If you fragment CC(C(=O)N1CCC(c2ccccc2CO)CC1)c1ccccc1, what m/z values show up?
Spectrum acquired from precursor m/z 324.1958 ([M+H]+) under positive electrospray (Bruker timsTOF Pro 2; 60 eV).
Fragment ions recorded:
{"mass": [77.039, 79.055, 91.055, 103.055, 105.070, 115.055, 117.071, 128.063, 129.070, 142.078, 174.128], "h": [274, 242, 34, 256, 999, 36, 32, 52, 56, 24, 43], "ion": ["C6H5+", "C6H7+", "C7H7+", "C8H7+", "C8H9+", "C9H7+", "C9H9+", "C10H8+", "C10H9+", "C11H10+", "C12H16N+"]}
CCS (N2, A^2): 182.9
